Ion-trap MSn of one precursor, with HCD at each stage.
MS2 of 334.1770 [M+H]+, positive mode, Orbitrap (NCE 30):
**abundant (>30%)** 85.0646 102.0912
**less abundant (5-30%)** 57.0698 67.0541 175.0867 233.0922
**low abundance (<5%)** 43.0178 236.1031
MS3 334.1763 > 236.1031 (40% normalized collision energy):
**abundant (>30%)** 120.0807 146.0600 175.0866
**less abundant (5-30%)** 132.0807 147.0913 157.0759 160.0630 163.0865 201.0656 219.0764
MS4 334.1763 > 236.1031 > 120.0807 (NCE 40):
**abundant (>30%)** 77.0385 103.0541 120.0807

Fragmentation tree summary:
C17H24N3O4+ -(C6H10O)-> C11H14N3O3+ -(C3H4N2O3)-> C8H10N+
Formula: C17H23N3O4
Smiles: COC(=O)N1CCc2ccc(NC(=O)NC3CCOCC3)cc2C1
